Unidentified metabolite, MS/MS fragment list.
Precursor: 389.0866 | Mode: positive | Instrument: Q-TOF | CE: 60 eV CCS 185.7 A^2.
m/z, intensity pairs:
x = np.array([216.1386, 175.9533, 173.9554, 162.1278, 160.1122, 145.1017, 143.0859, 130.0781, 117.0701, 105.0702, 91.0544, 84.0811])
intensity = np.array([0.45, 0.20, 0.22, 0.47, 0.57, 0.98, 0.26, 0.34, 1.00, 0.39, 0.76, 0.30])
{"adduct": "[M+H]+", "formula": "C19H21BrN2O2", "smiles": "CC1(c2ccccc2)CCN(C(=O)CCn2cc(Br)ccc2=O)C1"}
